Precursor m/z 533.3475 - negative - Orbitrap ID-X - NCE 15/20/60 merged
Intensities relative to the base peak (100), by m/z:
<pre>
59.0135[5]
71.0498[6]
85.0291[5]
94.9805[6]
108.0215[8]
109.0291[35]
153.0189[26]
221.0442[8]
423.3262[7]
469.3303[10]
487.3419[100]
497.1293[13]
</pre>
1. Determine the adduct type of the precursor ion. [M+HCOO]-
2. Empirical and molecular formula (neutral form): C30H48O5
3. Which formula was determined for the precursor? C31H49O7-
4. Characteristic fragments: 59.0135 = acetate or sugar cross-ring ion
5. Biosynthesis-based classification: Terpenoids; Triterpenoids; Ursane and Taraxastane triterpenoids
6. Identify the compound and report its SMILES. CC1CCC2(C(=O)O)CCC3(C)C(=CCC4C5(C)CC(O)C(O)C(C)(C)C5CCC43C)C2C1(C)O
7. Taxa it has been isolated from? Eriobotrya japonica, Musanga cecropioides and others
